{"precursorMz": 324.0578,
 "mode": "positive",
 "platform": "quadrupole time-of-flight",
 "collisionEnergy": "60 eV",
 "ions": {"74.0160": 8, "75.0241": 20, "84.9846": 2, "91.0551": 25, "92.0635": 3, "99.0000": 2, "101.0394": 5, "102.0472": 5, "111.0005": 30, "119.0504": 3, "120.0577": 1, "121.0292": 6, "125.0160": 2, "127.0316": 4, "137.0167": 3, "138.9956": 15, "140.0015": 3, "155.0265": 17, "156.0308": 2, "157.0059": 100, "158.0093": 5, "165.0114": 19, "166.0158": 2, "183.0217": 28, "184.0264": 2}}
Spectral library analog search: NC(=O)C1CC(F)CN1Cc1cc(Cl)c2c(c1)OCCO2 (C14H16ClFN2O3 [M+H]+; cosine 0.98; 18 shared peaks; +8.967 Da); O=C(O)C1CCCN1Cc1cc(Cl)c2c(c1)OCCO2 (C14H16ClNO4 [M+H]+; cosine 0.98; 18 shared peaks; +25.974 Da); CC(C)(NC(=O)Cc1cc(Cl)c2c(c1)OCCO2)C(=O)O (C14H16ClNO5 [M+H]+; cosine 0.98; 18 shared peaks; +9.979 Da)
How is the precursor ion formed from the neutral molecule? [M+H]+
Possible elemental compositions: C6H16Cl2FN7OS (+2.2 ppm), C14H14ClN3O2S (+3.1 ppm), C9H14N3O8P (-4.1 ppm), C16H12ClF2NO2 (-6.0 ppm), C10H10N7O4P (-8.2 ppm); 86 CHNOPSFCl formulas within 10 ppm
Which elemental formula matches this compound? C14H14ClN3O2S
Looking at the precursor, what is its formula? C14H15ClN3O2S+
Which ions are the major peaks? 155.0265 C8H8ClO+, 111.0005 C4H3N2S+, 91.0551 C7H7+, 75.0241 C6H3+, 74.0160 C6H2+
Do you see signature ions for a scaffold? 91.0551 = benzyl/tropylium
Write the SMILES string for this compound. Cc1cc(N)nc(SCc2cc(Cl)c3c(c2)OCCO3)n1
